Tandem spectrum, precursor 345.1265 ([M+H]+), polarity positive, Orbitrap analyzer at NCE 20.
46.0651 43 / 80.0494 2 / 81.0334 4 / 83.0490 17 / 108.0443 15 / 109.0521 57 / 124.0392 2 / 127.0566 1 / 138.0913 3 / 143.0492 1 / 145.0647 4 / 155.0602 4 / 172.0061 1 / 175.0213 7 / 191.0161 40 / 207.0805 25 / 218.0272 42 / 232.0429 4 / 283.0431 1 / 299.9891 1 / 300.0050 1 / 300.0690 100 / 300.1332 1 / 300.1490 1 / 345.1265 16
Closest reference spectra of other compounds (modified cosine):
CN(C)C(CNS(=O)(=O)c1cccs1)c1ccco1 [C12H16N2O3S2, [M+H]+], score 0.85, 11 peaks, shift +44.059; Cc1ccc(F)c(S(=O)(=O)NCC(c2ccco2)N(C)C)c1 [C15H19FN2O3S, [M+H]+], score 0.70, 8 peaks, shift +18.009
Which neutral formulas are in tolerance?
C18H20N2O3S (-0.7 ppm), C10H24N4O5S2 (+1.2 ppm), C15H18F2N2O5 (+2.5 ppm); 40 CHNOPSFCl formulas within 5 ppm
Best-fit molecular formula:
C18H20N2O3S
Parent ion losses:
C2H7N (dimethylamine or ethylamine) to 300.0690
Structure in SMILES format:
CN(C)C(CNS(=O)(=O)c1ccc2ccccc2c1)c1ccco1
